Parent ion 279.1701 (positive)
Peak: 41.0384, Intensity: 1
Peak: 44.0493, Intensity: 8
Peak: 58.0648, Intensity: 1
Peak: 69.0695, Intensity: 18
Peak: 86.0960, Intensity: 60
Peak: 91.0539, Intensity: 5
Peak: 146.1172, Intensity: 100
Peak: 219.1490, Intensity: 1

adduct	[M+H]+
formula	C15H22N2O3
precursor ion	C15H23N2O3+
fragments	146.1172 C7H16NO2+; 91.0539 C7H7+; 86.0960 C5H12N+; 69.0695 C5H9+; 44.0493 C2H6N+
diagnostic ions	91.0539 = benzyl/tropylium, 86.0960 = leucine/isoleucine immonium
rdbe	6
groups	ester, methoxy, urea, benzene ring
smiles	CCC(C)C(NC(=O)NCc1ccccc1)C(=O)OC
instrument	Orbitrap ID-X
collision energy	stepped or merged NCE 15/20/60
